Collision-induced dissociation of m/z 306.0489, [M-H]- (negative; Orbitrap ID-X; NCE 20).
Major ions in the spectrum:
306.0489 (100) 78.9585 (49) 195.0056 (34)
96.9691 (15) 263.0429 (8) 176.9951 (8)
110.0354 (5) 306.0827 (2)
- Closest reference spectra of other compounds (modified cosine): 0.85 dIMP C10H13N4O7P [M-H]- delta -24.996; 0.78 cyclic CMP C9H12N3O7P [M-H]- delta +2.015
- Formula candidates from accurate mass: C9H9ClF3N7 (+0.6 ppm), C7H16F2N3O4PS (-1.8 ppm), C9H14N3O7P (-2.5 ppm), C15H12F2NO2P (-3.9 ppm), C8H13ClF3N3O4 (+4.9 ppm); 31 CHNOPSFCl formulas within 5 ppm
- Provide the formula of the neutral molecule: C9H14N3O7P
- Precursor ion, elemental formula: C9H13N3O7P-
- Signature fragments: 96.9691 = dihydrogen phosphate, 78.9585 = metaphosphate
- What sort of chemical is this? Nucleosides, nucleotides, and analogues > Pyrimidine nucleotides
- Report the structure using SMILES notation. Nc1ccn(C2CC(O)C(COP(=O)(O)O)O2)c(=O)n1
- Proposed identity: [(2R,3S,5R)-3-hydroxy-5-(2-hydroxy-4-iminopyrimidin-1-yl)oxolan-2-yl]methyl dihydrogen phosphate
- Organism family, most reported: Enterobacteriaceae
